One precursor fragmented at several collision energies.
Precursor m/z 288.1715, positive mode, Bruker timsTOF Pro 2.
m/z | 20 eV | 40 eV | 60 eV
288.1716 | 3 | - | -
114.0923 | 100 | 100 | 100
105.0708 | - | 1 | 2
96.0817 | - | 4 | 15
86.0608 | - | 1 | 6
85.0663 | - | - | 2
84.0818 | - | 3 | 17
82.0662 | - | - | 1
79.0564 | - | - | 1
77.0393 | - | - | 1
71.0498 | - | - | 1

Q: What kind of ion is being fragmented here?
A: [M+H]+
Q: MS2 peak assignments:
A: 114.0923 C6H12NO+, 96.0817 C6H10N+, 84.0818 C5H10N+
Q: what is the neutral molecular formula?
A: C16H21N3O2
Q: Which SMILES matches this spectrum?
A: n1oc(CN2CCCC(O)C2)nc1Cc1ccccc1C
